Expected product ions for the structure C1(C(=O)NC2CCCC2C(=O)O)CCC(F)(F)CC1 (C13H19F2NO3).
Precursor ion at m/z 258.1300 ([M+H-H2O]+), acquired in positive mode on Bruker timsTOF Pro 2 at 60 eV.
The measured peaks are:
tall: 95.049	67.054 | medium: 79.054	77.038	99.060	65.039 | short: 112.077	69.070	81.072	94.065
